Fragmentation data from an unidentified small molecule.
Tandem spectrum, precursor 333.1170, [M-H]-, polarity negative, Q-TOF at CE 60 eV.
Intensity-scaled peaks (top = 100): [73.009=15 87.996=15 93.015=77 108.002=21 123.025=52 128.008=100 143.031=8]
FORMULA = C16H16F2N4O2
SMILES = COc1cc(F)c(C(=O)Nc2cncnc2N2CCCC2)c(F)c1
